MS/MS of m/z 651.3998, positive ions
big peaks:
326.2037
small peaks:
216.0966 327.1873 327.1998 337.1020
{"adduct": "[2M+H]+", "formula": "C17H25F2N3O", "instrument": "Bruker timsTOF Pro 2", "collision_energy": "20 eV", "ccs": "248.3"}
